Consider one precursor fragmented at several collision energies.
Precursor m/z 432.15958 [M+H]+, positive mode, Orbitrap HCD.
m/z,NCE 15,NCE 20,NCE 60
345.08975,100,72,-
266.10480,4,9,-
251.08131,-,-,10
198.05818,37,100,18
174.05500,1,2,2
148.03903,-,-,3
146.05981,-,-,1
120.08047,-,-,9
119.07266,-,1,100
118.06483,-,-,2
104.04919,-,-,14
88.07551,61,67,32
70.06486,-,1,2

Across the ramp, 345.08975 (C17H17N2O4S+) is the base peak at the low end and 119.07266 (C8H9N+) at the high end.
FRAGMENTS	345.08975 C17H17N2O4S+, 198.05818 C9H12NO2S+, 119.07266 C8H9N+, 104.04919 C7H6N+, 88.07551 C4H10NO+
FORMULA	C21H25N3O5S
SMILES	CC(C(=O)Nc1ccccc1C(=O)N1CCOCC1)N(c1ccccc1)S(C)(=O)=O
